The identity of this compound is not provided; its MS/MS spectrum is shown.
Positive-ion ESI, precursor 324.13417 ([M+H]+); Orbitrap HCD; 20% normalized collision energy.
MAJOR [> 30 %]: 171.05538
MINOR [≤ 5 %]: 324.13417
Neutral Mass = 323.1270
Fragments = 171.05538 C10H7N2O+
Formula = C18H17N3O3
Rdbe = 12
Groups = amide; methoxy; benzene ring; pyrazole
Smiles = COc1ccc(NC(=O)c2ccc(-n3cccn3)cc2)c(OC)c1
